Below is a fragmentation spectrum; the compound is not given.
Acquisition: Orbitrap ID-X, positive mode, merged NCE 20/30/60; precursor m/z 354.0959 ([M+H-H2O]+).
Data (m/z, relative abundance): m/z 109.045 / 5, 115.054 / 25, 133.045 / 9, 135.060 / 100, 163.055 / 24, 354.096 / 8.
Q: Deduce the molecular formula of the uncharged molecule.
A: C20H18FNO3S
Q: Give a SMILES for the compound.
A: O=C(NCC(O)c1ccc(-c2ccco2)s1)C1(c2ccc(F)cc2)CC1
